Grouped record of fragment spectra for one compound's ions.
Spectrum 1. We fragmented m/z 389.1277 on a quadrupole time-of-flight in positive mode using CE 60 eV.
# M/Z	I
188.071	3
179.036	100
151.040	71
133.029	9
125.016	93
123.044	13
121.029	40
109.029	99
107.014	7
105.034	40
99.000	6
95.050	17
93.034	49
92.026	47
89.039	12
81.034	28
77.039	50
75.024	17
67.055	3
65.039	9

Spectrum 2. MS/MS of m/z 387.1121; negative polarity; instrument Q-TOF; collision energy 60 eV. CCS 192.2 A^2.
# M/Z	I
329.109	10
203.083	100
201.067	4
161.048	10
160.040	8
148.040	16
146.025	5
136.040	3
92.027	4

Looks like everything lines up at 388.1204 from 389.1277 as [M+H]+; 388.1194 from 387.1121 as [M-H]- neutral.
1. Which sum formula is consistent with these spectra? C20H21ClN2O4
2. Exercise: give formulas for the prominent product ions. from the [M+H]+ precursor, 179.036 C9H8ClN2+, 151.040 C8H7O3+, 125.016 C7H6Cl+, 93.034 C6H5O+, 77.039 C6H5+
3. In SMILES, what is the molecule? O=C(O)COc1cccc(C(=O)N2CCN(Cc3cccc(Cl)c3)CC2)c1
